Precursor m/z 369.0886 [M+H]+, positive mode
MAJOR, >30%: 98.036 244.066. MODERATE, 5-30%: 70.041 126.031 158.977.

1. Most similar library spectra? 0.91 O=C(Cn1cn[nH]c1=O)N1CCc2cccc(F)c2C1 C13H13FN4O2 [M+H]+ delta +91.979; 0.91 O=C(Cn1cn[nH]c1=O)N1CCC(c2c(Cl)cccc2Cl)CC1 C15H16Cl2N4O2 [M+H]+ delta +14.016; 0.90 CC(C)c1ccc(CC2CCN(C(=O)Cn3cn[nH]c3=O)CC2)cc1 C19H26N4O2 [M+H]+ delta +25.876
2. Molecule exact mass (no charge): 368.0807
3. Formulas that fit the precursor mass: C16H18Cl2N4O2 (+1.7 ppm), C9H20ClF2N4O5P (-4.0 ppm), C15H22Cl2O6 (+5.4 ppm), C11H18ClFN6O3S (-5.5 ppm), C15H15F2N4O3P (-9.9 ppm); 161 CHNOPSFCl formulas within 10 ppm
4. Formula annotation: C16H18Cl2N4O2
5. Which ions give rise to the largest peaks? 244.066 C12H16Cl2N+; 158.977 C7H5Cl2+; 126.031 C4H4N3O2+; 98.036 C3H4N3O+; 70.041 C2H4N3+
6. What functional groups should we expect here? amide, benzene ring, piperidine, aryl chloride
7. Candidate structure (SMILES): O=C(Cn1cn[nH]c1=O)N1CCC(Cc2cc(Cl)ccc2Cl)CC1
8. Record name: 4-(2-{4-[(2,5-dichlorophenyl)methyl]piperidin-1-yl}-2-oxoethyl)-4,5-dihydro-1H-1,2,4-triazol-5-one
9. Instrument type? Bruker timsTOF Pro 2
10. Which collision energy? 40 eV
11. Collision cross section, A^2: 191.6
